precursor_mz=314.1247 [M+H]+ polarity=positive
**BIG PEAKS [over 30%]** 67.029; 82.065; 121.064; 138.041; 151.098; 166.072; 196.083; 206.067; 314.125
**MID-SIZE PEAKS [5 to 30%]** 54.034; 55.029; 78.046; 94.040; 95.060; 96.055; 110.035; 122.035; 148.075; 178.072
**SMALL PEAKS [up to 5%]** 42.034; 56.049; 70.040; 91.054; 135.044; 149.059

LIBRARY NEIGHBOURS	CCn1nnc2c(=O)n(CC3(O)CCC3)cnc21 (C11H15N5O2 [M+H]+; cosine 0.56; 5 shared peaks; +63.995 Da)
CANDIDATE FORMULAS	C15H15N5O3 (-0.2 ppm), C14H23Cl2F2N (-0.4 ppm), C12H21F2NO4S (+4.8 ppm); 19 CHNOPSFCl formulas within 5 ppm
FORMULA	C15H15N5O3
DIAGNOSTIC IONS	135.044 = methylenedioxybenzyl or methoxybenzoyl
SMILES	CCn1nnc2c(=O)n(CC(=O)c3ccc(OC)cc3)cnc21
INSTRUMENT	Orbitrap ID-X, MSn scans merged into one pseudo-MS2
COLLISION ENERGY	NCE 15/20/30/40/60 merged
